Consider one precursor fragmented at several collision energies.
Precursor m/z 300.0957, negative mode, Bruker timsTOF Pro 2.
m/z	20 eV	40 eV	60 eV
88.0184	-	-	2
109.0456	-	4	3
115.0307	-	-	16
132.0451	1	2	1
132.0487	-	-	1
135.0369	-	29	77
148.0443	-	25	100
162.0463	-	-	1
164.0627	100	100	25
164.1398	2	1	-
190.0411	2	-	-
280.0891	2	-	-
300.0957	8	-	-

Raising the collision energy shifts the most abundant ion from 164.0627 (C8H7FN3-) to 148.0443 (C8H5FN2-).
Question: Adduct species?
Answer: [M-H]-
Question: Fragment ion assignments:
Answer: 164.0627 C8H7FN3-, 148.0443 C8H5FN2-, 135.0369 C7H4FN2-, 115.0307 C7H3N2-
Question: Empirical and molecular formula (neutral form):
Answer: C16H13F2N3O
Question: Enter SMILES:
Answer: O=C(Cc1ccccc1F)NCc1nc2cc(F)ccc2[nH]1
Question: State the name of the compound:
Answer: N-[(5-fluoro-1H-1,3-benzodiazol-2-yl)methyl]-2-(2-fluorophenyl)acetamide
